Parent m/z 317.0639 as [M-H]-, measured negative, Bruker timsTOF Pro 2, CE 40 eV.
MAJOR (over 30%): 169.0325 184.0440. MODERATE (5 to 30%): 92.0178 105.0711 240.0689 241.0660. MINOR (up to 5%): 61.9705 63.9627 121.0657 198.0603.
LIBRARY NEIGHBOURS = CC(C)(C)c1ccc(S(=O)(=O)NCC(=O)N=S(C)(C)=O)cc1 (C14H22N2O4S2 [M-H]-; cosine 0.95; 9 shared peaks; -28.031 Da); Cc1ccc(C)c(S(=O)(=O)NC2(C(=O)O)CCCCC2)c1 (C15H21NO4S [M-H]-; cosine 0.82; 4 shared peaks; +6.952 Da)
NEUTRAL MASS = 318.0708
CANDIDATE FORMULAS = C11H18Cl2F2N2O2 (-0.5 ppm), C12H18N2O4S2 (+1.2 ppm), C8H14F3N4O4P (+2.2 ppm), C7H14Cl2F2N8 (+7.9 ppm), C12H10F4N4O2 (-8.8 ppm); 81 CHNOPSFCl formulas within 10 ppm
FORMULA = C12H18N2O4S2
FRAGMENTS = 184.0440 C8H10NO2S-; 169.0325 C8H9O2S-; 105.0711 C8H9-; 92.0178 C2H6NOS-
SMILES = CCc1ccccc1S(=O)(=O)NCC(=O)N=S(C)(C)=O
